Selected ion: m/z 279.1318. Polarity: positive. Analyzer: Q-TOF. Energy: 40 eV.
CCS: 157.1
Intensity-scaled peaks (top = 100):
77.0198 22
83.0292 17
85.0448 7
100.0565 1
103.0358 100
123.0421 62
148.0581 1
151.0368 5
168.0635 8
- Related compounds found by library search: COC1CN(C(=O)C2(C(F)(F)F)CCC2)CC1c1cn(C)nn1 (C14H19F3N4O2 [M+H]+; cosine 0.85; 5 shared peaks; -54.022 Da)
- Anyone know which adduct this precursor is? [M+H]+
- Formulas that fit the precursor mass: C12H17F3N2O2 (+1.1 ppm), C15H16F2N2O (+5.2 ppm), C9H18N4O6 (+6.8 ppm), C14H18N2O4 (-7.7 ppm); 20 CHNOPSFCl formulas within 10 ppm
- Composition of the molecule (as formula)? C12H17F3N2O2
- Name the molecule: rac-(1R,3S)-3-[1-(trifluoromethyl)cyclobutaneamido]cyclopentane-1-carboxamide
- Any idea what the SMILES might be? NC(=O)C1CCC(NC(=O)C2(C(F)(F)F)CCC2)C1
